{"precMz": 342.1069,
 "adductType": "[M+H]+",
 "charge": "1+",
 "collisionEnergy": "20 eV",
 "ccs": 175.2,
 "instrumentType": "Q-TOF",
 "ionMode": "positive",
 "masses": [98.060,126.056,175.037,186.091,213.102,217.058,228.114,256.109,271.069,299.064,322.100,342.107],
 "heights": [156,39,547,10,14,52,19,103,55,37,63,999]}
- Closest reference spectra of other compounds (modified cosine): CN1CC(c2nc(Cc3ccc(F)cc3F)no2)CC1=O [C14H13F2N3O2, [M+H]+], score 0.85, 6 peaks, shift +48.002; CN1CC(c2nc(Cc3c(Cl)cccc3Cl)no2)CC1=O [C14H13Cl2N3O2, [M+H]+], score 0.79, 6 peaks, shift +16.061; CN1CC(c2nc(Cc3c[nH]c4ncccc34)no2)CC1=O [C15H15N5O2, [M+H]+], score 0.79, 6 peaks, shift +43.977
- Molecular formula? C15H14F3N3O3
- To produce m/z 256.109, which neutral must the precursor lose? CHF3O
- RDBE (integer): 9
- List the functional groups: lactam, benzene ring, trifluoromethyl
- Inferred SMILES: CN1CC(c2nc(Cc3ccc(OC(F)(F)F)cc3)no2)CC1=O
